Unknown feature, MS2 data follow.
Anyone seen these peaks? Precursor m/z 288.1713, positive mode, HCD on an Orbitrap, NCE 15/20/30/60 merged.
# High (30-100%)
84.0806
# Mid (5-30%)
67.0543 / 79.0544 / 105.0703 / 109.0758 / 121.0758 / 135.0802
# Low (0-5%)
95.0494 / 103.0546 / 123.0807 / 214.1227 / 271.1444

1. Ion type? [M+H]+
2. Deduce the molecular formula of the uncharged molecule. C16H21N3O2
3. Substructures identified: primary amine, benzene ring
4. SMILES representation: Cc1ccc(C)c(OCc2nc(C3(N)CCCC3)no2)c1
5. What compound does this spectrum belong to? 1-{5-[(2,5-dimethylphenoxy)methyl]-1,2,4-oxadiazol-3-yl}cyclopentan-1-amine
